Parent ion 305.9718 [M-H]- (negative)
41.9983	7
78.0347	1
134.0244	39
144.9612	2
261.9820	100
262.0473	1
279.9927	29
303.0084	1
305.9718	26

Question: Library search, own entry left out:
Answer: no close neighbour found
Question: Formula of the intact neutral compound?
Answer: C14H7Cl2NO3
Question: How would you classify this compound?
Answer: Azoles / Oxazoles
Question: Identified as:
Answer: Tafamidis
Question: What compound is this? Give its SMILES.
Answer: O=C(O)c1ccc2nc(-c3cc(Cl)cc(Cl)c3)oc2c1
Question: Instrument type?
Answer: Orbitrap ID-X, MSn scans merged into one pseudo-MS2
Question: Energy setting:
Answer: stepped or merged NCE 20/30/40/60
